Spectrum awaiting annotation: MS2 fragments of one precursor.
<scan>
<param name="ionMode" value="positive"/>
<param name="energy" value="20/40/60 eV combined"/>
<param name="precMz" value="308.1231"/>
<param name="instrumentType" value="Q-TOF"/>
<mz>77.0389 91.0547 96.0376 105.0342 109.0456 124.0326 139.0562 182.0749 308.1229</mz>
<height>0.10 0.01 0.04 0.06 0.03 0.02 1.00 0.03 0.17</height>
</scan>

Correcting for [M+H]+, the parent compound comes out at 308.1231 - 1.0073 = 307.1158 Da.
Considering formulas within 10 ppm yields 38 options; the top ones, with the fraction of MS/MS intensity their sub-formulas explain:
C15H18FN3OS +1.2 ppm, 100%
C12H16F3N3O3 +4.7 ppm, 100%
C8H15F2N9S +6.2 ppm, 100%
C11H18FN3O6 -7.0 ppm, 100%
C15H15F2N3O2 +8.4 ppm, 100%
Coverage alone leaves C15H18FN3OS and C12H16F3N3O3 tied. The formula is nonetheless C15H18FN3OS (+1.2 ppm, RDBE 8).
MS2 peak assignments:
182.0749 C8H12N3S+, loss of C7H7FO
139.0562 C8H8FO+, loss of C7H11N3S
105.0342 C7H5O+, loss of C8H14FN3S
96.0376 C6H5F+, loss of C9H14N3OS
77.0389 C6H5+, loss of C9H14FN3OS; phenyl
Substructures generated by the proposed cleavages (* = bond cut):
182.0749 *CSc1nnc2n1CCCCC2
139.0562 *Cc1ccc(OC)c(F)c1
105.0342 *c1ccc(OC)c(*)c1
96.0376 *c1ccc(*)c(F)c1
Final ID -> COc1ccc(CSc2nnc3n2CCCCC3)cc1F | C15H18FN3OS
Other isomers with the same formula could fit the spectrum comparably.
